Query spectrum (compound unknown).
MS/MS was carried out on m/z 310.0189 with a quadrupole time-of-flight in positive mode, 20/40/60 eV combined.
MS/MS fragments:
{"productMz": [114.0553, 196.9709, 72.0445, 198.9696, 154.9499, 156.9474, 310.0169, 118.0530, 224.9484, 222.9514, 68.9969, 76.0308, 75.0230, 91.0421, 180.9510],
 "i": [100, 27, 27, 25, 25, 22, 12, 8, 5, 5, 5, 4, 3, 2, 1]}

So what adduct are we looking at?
[M+H]+
Chemical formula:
C12H12BrN3O2
Structural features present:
amide; benzene ring; aryl bromide
Structural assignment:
CCNC(=O)Cc1nc(-c2cccc(Br)c2)no1
What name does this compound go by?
2-[3-(3-bromophenyl)-1,2,4-oxadiazol-5-yl]-N-ethylacetamide
